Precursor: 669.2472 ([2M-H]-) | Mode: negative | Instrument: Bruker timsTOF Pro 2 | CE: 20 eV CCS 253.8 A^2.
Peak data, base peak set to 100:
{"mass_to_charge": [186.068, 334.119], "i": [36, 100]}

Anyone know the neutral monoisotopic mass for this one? 335.1270
Proposed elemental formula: C19H17N3O3
Fragment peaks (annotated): 334.119 C19H16N3O3-, 186.068 C10H8N3O-
Moieties: carboxylic acid; amide; benzene ring; pyrazole
Output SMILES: O=C(NCC(C(=O)O)c1ccccc1)c1ccc(-n2cccn2)cc1
